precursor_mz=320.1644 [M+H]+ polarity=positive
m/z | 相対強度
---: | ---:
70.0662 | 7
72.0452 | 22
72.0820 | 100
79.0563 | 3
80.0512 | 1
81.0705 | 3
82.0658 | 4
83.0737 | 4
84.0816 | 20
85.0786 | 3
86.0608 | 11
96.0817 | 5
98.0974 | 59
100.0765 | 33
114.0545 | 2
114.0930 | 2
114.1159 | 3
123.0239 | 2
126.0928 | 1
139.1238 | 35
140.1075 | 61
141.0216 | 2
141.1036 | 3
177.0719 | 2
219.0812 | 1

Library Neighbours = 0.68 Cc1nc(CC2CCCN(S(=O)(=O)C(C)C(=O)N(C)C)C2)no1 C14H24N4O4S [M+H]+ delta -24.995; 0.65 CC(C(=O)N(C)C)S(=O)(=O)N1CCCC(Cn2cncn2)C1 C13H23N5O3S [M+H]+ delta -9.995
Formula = C13H25N3O4S
Fragments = 140.1075 C8H14NO+, 98.0974 C6H12N+, 72.0820 C4H10N+
Smiles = CC(=O)N1CCN(S(=O)(=O)C(C)C(=O)N(C)C)C(C)(C)C1
Instrument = Bruker timsTOF Pro 2
Collision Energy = 60 eV
Ccs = 163.6
